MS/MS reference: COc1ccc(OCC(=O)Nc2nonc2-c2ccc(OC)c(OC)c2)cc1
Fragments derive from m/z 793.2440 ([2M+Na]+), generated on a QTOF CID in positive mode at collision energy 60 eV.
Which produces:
146.035 | 4
186.053 | 9 = C9H9NNaO2+
202.048 | 22 = C9H9NNaO3+
229.059 | 100 = C10H10N2NaO3+
408.116 | 63 = C19H19N3NaO6+
